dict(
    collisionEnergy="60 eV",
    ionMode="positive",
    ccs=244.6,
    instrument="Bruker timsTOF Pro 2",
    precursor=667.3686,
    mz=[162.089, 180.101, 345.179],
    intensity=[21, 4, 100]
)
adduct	[2M+Na]+
formula	C17H26N2O4
groups	carboxylic acid, amide, piperidine
smiles	Cc1noc(C)c1C(C)CC(=O)N1CCCCC1CCC(=O)O
